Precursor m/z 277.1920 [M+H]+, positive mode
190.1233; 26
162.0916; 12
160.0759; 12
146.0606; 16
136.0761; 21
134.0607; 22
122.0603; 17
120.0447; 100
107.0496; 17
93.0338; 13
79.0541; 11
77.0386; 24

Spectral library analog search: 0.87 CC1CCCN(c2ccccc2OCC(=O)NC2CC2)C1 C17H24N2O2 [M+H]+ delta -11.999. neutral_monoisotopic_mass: 276.1838. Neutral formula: C16H24N2O2. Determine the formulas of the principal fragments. 190.1233 C12H16NO+, 136.0761 C8H10NO+, 134.0607 C8H8NO+, 120.0447 C7H6NO+, 77.0386 C6H5+. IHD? 6. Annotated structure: CCNC(=O)COc1ccccc1N1CCCC(C)C1. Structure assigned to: N-ethyl-2-[2-(3-methylpiperidin-1-yl)phenoxy]acetamide. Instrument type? Bruker timsTOF Pro 2. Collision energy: 60 eV. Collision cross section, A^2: 164.2.
